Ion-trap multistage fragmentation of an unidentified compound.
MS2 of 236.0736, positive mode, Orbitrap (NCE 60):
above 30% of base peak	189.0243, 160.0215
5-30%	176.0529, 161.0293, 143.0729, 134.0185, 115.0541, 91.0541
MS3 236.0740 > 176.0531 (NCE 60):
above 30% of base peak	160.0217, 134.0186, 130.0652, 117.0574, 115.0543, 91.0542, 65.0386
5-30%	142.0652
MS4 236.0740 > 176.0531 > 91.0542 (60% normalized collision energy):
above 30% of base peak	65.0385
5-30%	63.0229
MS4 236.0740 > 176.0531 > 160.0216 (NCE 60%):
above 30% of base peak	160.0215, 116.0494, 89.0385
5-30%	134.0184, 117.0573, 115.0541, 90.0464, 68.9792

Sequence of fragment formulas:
C12H14NO2S+ -(C2H4O2)-> C10H10NS+ -(CH4)-> C9H6NS+
Adduct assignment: [M+H]+. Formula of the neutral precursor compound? C12H13NO2S. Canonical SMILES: COC(=O)c1sccc1-n1c(C)ccc1C.
